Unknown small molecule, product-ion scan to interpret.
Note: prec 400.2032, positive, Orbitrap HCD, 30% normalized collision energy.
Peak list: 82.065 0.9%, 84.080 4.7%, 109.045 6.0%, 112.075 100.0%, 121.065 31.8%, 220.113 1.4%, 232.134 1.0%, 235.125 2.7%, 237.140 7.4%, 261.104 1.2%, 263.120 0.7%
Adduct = [M+H]+
Fragments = 237.140 C13H18FN2O+, 121.065 C8H9O+, 112.075 C6H10NO+, 109.045 C7H6F+, 84.080 C5H10N+
Diagnostic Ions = 109.045 = fluorobenzyl; 84.080 = tetrahydropyridinium (piperidine type)
Formula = C22H26FN3O3
Rdbe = 11
Smiles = COc1cccc(CNC(=O)N2CCC(C(=O)NCc3ccc(F)cc3)CC2)c1
